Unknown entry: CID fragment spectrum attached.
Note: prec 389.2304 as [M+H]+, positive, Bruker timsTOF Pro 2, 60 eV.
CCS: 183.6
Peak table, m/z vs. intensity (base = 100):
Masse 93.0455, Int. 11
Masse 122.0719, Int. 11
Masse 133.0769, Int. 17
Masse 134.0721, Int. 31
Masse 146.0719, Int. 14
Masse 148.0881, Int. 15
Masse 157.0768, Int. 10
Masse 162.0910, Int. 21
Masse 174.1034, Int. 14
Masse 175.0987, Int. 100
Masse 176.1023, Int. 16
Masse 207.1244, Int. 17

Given [M+H]+, one obtains M = 389.2304 - 1.0073 = 388.2231 Da.
Note: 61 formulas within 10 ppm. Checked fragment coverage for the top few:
C19H28N6O3 +2.2 ppm, 100%
C17H30F2N6S +2.7 ppm, 85%
C17H25FN10 -4.2 ppm, 94%
C13H29N10O2P +4.8 ppm, 96%
C19H28F4N4 -4.9 ppm, 91%
Top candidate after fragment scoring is C19H28N6O3 at +2.2 ppm with RDBE 9.
My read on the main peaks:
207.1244 C10H15N4O+, loss of C9H14N2O2
175.0987 C9H11N4+, loss of C10H18N2O3
174.1034 C10H12N3+, loss of C9H17N3O3
148.0881 C8H10N3+, loss of C11H19N3O3
146.0719 C8H8N3+, loss of C11H21N3O3
134.0721 C7H8N3+, loss of C12H21N3O3
133.0769 C8H9N2+, loss of C11H20N4O3
With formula C19H28N6O3, the structure that explains the spectrum is COCc1cc(CNC2CCN(c3nc(C(=O)N(C)C)nc(C)c3C)C2)no1.
